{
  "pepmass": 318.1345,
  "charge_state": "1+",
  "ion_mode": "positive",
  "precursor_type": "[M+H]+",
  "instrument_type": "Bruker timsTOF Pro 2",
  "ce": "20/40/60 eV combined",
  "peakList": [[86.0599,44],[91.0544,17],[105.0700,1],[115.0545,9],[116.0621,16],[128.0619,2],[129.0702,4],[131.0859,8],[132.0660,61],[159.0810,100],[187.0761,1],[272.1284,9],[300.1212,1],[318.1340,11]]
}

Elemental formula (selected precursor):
C17H20NO5+
Anyone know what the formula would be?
C17H19NO5
Tentative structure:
Cc1ccc2c(CC(=O)N3CCOCC3C(=O)O)coc2c1C
